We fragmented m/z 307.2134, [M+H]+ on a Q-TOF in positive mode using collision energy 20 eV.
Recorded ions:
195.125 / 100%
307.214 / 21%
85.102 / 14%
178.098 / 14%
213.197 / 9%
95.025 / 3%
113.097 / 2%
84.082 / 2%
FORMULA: C16H26N4O2
GROUPS: amide; piperidine; pyrazole
SMILES: [nH]1cc(C(=O)N2CCC(NC(=O)C(C)C(C)(C)C)CC2)cn1
NAME: 2,3,3-trimethyl-N-[1-(1H-pyrazole-4-carbonyl)piperidin-4-yl]butanamide
